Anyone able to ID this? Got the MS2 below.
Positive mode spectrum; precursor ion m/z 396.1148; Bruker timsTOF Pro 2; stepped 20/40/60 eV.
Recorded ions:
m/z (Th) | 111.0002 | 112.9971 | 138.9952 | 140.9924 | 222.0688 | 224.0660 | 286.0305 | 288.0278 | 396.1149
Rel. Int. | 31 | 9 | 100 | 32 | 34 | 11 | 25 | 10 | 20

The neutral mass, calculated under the [M+H]+ assumption, is 396.1148 - 1.0073 = 395.1075 Da.
Formula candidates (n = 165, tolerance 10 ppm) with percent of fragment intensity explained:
C16H16ClF2N7O +0.6 ppm, 100%
C18H22ClN3O3S +1.2 ppm, 100%
C15H23ClFN3O4S -1.7 ppm, 100%
Both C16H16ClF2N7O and C18H22ClN3O3S rationalize the MS/MS pattern to the same extent, and the correct formula is C18H22ClN3O3S (+1.2 ppm, RDBE 9).
Subformula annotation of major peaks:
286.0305 C12H13ClNO3S+, loss of C6H10N2
222.0688 C12H13ClNO+, loss of C6H10N2O2S
138.9952 C7H4ClO+, loss of C11H19N3O2S
111.0002 C6H4Cl+, loss of C12H19N3O3S
Assign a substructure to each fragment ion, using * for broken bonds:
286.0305 *S(=O)(=O)C1CCCN(C(=O)c2cccc(Cl)c2)C1
222.0688 *C1CCCN(C(=O)c2cccc(Cl)c2)C1
138.9952 *C(=O)c1cccc(Cl)c1
111.0002 *c1cccc(Cl)c1
The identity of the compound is N#CC1CCN(S(=O)(=O)C2CCCN(C(=O)c3cccc(Cl)c3)C2)CC1, formula C18H22ClN3O3S.
